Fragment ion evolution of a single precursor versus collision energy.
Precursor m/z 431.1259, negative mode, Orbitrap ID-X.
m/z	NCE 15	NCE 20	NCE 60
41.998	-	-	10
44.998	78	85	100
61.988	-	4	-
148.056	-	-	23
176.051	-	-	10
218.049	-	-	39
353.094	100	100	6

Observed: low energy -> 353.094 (C19H14FN2O4-) base peak; high energy -> 44.998 (CHO2-) base peak.
{"adduct": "[M+HCOO]-", "fragments": "353.094 C19H14FN2O4-; 44.998 CHO2-; 41.998 CNO-", "formula": "C20H19FN2O5", "smiles": "COC(=O)N1CCc2ccc(F)cc2C1C(=O)NCc1ccc2c(c1)OCO2"}
